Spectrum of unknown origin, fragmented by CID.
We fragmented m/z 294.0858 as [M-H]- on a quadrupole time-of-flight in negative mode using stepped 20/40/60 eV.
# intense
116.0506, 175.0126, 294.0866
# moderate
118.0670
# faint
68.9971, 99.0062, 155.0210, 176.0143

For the [M-H]- case the neutral comes to 294.0858 + 1.0073 = 295.0931 Da.
37 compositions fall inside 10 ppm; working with C14H12F3N3O (-0.6 ppm; RDBE 9).
Main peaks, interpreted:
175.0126 C6H2F3N2O-, loss of C8H9N
116.0506 C8H6N-, loss of C6H5F3N2O
Assign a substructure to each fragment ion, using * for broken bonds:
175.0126 *C(=O)Cn1ccc(C(F)(F)F)n1
116.0506 *N1CCc2ccccc21
Correct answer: O=C(Cn1ccc(C(F)(F)F)n1)N1CCc2ccccc21 with formula C14H12F3N3O
